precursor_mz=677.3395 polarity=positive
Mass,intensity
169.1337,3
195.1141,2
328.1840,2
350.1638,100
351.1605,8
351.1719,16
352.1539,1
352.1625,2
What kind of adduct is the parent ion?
[2M+Na]+
Neutral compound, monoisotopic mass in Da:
327.1747
Neutral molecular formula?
C19H22FN3O
Major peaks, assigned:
350.1638 C19H22FN3NaO+
Molecular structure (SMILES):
Cc1cc(C2CCN(C(=O)C3CCc4cc(F)ccc43)CC2)[nH]n1
Instrument:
Bruker timsTOF Pro 2
Which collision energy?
40 eV
CCS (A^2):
253.8
